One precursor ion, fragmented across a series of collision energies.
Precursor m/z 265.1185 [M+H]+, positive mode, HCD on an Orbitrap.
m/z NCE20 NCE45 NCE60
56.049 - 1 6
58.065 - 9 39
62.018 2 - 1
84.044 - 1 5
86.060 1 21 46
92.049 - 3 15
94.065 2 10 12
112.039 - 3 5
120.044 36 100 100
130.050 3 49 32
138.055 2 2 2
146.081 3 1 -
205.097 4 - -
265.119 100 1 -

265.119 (C13H17N2O4+) is most intense at low collision energy but is overtaken by 120.044 (C7H6NO+) at high collision energy.
fragments: 130.050 C5H8NO3+, 120.044 C7H6NO+, 94.065 C6H8N+, 92.049 C6H6N+, 86.060 C4H8NO+, 58.065 C3H8N+
formula: C13H16N2O4
smiles: O=C(O)CC1COCCN1C(=O)Cc1ccncc1
